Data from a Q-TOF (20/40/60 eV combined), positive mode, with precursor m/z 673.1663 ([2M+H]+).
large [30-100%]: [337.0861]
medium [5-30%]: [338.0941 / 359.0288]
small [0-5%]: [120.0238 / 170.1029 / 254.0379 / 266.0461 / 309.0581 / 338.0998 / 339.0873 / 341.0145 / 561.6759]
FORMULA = C13H13FN6O2S
SMILES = N#Cc1ccc(S(=O)(=O)NC2CCc3nnnn3CC2)cc1F
NAME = 4-cyano-3-fluoro-N-{5H,6H,7H,8H,9H-[1,2,3,4]tetrazolo[1,5-a]azepin-7-yl}benzene-1-sulfonamide
